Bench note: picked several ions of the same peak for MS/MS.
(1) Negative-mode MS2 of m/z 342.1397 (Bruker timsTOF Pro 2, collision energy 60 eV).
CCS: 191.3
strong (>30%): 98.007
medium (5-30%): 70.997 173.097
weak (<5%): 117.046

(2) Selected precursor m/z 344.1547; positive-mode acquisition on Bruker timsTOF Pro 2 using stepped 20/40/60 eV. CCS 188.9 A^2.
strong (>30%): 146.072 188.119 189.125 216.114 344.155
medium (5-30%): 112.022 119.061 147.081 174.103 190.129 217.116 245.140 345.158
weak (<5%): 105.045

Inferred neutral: 343.1470 from 342.1397 as [M-H]-; 343.1474 from 344.1547 as [M+H]+
formula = C17H21N5OS
fragments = from the [M-H]- precursor, 98.007 C4H4NS-
smiles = Cc1csc(CNC(=O)c2cc(C(C)C)nc3c2c(C)nn3C)n1
